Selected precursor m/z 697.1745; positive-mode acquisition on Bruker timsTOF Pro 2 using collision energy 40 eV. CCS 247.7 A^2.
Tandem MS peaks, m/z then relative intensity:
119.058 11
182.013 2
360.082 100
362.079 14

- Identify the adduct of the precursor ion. [2M+Na]+
- What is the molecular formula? C15H19N3O2S2
- Assigned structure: Cc1nc(S(=O)(=O)N2c3ccccc3SC(C)C2C)cn1C
- Putative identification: 4-[(1,2-dimethyl-1H-imidazol-4-yl)sulfonyl]-2,3-dimethyl-3,4-dihydro-2H-1,4-benzothiazine
